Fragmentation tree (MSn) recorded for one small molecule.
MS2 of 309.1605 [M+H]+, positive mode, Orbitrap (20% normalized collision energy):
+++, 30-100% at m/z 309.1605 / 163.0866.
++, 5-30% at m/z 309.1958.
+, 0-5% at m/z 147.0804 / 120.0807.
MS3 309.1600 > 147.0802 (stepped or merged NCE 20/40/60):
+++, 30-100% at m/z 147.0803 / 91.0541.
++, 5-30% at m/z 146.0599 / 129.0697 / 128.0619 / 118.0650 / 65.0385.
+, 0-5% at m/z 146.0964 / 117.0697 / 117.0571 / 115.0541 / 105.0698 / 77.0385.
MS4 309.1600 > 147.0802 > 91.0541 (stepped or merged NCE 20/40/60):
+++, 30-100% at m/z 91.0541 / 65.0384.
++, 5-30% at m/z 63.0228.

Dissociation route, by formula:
C19H21N2O2+ -(C9H10N2O)-> C10H11O+ -(C3H4O)-> C7H7+
{"formula": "C19H20N2O2", "smiles": "O=C(CCCc1ccccc1)Nc1ccc2c(c1)C(=O)NCC2"}
